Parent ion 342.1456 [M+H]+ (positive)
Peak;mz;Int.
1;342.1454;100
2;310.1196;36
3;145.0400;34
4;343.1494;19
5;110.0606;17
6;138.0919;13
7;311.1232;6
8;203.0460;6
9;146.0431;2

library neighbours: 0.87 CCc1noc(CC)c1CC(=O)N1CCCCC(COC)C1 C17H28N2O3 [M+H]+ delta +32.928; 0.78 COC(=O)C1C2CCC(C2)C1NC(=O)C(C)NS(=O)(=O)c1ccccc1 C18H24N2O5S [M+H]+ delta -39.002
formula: C18H19N3O4
fragments: 310.1196 C17H16N3O3+, 203.0460 C10H7N2O3+, 145.0400 C8H5N2O+, 138.0919 C8H12NO+, 110.0606 C6H8NO+
neutral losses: CH4O (methanol) to 310.1196
rdbe: 11
smiles: c1(CC)onc(CC)c1Cc1nc(-c2cccc(C(=O)OC)c2)no1
instrument: Bruker timsTOF Pro 2
collision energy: 20 eV
ccs: 186.2
